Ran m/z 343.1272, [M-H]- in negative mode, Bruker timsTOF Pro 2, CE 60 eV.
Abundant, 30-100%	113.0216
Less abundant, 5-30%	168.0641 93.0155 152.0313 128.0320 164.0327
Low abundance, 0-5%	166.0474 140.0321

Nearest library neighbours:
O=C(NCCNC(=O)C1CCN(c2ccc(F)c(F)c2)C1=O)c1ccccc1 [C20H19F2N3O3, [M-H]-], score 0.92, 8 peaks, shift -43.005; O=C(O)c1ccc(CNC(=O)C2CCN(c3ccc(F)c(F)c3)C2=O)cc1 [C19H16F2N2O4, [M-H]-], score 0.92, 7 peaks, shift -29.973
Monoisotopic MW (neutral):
344.1336
Possible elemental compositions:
C14H16N8O3 (-0.2 ppm), C19H18F2N2O2 (+2.4 ppm), C13H20N4O7 (+3.7 ppm), C11H26Cl2N6S (+8.2 ppm); 70 CHNOPSFCl formulas within 10 ppm
Empirical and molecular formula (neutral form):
C19H18F2N2O2
Functional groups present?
amide, lactam, benzene ring, aryl fluoride
Structure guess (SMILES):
CC(NC(=O)C1CCN(c2ccc(F)c(F)c2)C1=O)c1ccccc1
Chemical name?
1-(3,4-difluorophenyl)-2-oxo-N-(1-phenylethyl)pyrrolidine-3-carboxamide
